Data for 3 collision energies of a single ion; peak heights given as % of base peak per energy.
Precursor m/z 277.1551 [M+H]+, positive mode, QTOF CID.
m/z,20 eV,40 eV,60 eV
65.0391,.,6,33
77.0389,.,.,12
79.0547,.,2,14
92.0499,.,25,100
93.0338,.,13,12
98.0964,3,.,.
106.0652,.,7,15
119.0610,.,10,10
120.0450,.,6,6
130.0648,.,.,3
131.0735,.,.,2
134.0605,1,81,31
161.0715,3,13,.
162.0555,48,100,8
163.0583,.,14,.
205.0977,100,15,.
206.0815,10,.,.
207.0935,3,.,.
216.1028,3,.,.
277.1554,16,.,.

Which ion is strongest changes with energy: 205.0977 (C11H13N2O2+) at the low end, 92.0499 (C6H6N+) at the high end.
1. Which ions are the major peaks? 206.0815 C11H12NO3+, 205.0977 C11H13N2O2+, 162.0555 C9H8NO2+, 161.0715 C9H9N2O+, 134.0605 C8H8NO+, 119.0610 C7H7N2+, 106.0652 C7H8N+, 93.0338 C6H5O+
2. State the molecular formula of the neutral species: C15H20N2O3
3. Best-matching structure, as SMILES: CC(=O)Nc1cccc(C(=O)N2CCOCC2(C)C)c1
4. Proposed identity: N-[3-(3,3-dimethylmorpholine-4-carbonyl)phenyl]acetamide
